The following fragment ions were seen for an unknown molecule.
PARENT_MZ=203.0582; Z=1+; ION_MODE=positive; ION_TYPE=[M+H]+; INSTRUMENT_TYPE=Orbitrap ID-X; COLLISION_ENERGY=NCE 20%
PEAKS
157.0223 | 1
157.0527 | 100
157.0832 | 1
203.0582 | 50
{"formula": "C8H11ClN2O2", "groups": "carboxylic acid, pyrazole, aryl chloride", "smiles": "Cc1nn(C(C)C(=O)O)c(C)c1Cl", "name": "2-(4-chloro-3,5-dimethyl-1H-pyrazol-1-yl)propanoic acid"}
